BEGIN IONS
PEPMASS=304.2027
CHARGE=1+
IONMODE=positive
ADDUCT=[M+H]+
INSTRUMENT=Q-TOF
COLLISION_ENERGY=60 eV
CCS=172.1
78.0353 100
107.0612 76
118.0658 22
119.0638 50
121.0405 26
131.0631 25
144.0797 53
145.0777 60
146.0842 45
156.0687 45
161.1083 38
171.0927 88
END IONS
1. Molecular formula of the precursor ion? C17H26N3O2+
2. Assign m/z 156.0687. C10H8N2+
3. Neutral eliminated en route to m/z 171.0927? C6H15NO2
4. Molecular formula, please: C17H25N3O2
5. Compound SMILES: CC1CN(c2ccccn2)CC1C(=O)N(C)CC1CC(O)C1
